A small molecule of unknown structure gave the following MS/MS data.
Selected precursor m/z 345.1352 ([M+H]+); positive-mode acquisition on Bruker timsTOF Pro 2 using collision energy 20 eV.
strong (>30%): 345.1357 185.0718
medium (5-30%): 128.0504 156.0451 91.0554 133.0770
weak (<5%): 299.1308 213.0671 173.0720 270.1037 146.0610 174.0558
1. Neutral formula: C20H16N4O2
2. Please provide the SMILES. c1ccc2nc(C(=O)NCc3nc(Cc4ccccc4)no3)ccc2c1
